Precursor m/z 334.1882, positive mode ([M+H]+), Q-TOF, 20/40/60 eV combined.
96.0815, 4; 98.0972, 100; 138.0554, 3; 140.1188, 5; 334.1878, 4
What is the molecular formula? C16H23N5O3
Major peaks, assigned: 140.1188 C7H14N3+; 98.0972 C6H12N+; 96.0815 C6H10N+
Structure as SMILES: C1CCCCN1Cc1noc(CNC(=O)c2oc(CC)nc2C)n1
